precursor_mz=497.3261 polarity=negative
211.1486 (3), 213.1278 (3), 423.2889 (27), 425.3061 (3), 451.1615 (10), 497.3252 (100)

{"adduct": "[M-H]-", "candidate_formulas": "C26H47ClN4O3 (-0.6 ppm), C31H46O5 (-2.3 ppm), C35H46S (+2.7 ppm), C19H46N8O5S (+4.4 ppm); 49 CHNOPSFCl formulas within 5 ppm", "formula": "C31H46O5", "fragments": "423.2889 C28H39O3-", "class": "Lipids and lipid-like molecules > Prenol lipids > Triterpenoids", "name": "Poricoic acid A", "smiles": "C=C(CCC(C(=O)O)C1C(O)CC2(C)C3=CCC(C(=C)C)C(C)(CCC(=O)O)C3=CCC12C)C(C)C", "instrument": "Orbitrap ID-X, MSn scans merged into one pseudo-MS2", "collision_energy": "NCE 20/40/45/60 merged"}
